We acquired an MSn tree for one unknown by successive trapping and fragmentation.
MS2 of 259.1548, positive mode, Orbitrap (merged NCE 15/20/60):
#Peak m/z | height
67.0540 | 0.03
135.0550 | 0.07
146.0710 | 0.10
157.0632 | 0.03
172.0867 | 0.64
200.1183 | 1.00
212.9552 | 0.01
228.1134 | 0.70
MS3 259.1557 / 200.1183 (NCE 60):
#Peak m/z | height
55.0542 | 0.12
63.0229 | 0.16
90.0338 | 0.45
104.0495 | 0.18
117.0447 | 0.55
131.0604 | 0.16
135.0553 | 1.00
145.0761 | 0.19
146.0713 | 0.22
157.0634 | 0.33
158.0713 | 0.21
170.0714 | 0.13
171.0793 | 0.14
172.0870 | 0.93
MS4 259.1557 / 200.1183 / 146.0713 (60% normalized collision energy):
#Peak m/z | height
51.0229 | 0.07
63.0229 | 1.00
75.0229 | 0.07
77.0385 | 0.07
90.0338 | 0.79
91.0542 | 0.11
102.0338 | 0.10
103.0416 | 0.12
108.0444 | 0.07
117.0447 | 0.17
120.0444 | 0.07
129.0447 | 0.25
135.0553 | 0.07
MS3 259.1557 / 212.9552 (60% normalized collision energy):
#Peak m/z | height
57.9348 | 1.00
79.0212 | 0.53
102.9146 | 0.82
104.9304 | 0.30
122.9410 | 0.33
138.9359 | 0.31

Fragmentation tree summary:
C14H19N4O+, minus C2H5NO gives C12H14N3+, minus C4H6 gives C8H8N3+
1. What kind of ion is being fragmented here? [M+H]+
2. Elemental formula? C14H18N4O
3. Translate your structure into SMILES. CNC(=O)C1CCCCN1c1ccc(C#N)c(C)n1
